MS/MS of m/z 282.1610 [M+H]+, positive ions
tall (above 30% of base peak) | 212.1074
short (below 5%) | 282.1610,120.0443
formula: C17H19N3O
fragments: 212.1074 C14H14NO+
class: Amines
name: phentolamine
smiles: c1ccc(N(CC2=NCCN2)c2ccc(C)cc2)cc1O
instrument: Orbitrap ID-X
collision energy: NCE 30%
